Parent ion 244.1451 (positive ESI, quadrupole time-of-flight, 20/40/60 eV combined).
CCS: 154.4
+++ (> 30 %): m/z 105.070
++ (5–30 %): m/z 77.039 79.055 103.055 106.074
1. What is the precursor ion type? [M+H]+
2. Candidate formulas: C6H19ClFN7 (+1.5 ppm), C11H18FN3O2 (-2.0 ppm), C14H17N3O (+2.7 ppm), C8H19F2N3O3 (-6.7 ppm); 8 CHNOPSFCl formulas within 10 ppm
3. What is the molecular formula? C14H17N3O
4. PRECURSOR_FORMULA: C14H18N3O+
5. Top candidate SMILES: Cc1cc(C(=O)N(C)Cc2ccccc2C)[nH]n1
